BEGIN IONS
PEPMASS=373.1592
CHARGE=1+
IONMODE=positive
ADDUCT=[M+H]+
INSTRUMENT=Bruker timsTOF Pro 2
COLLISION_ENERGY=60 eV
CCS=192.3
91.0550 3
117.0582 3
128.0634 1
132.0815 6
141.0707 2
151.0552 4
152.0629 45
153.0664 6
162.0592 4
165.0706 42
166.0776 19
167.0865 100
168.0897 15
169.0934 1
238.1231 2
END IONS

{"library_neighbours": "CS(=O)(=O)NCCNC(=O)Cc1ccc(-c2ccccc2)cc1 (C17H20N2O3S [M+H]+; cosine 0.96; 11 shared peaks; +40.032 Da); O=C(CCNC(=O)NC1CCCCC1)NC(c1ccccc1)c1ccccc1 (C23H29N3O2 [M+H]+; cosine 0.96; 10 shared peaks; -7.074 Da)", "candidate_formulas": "C20H24N2O3S (+3.1 ppm), C10H22F6N6S (-3.1 ppm), C17H28ClF3OS (+4.8 ppm), C15H22F2N6OS (-6.6 ppm), C20H27ClF2S (+7.8 ppm); 92 CHNOPSFCl formulas within 10 ppm", "formula": "C20H24N2O3S", "diagnostic_ions": "91.0550 = benzyl/tropylium", "smiles": "O=C(NCCN1CCS(=O)(=O)CC1)C(c1ccccc1)c1ccccc1"}
